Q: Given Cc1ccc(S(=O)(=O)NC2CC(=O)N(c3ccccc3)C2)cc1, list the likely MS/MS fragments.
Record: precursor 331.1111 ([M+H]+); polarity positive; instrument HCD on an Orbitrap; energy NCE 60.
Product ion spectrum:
big peaks at m/z 91.0539 [C7H7+],109.0645,119.0601,132.0806 [C9H10N+],160.0757 [C10H10NO+].
mid-size peaks at m/z 104.0492 [C7H6N+],106.0649 [C7H8N+],118.0649 [C8H8N+].
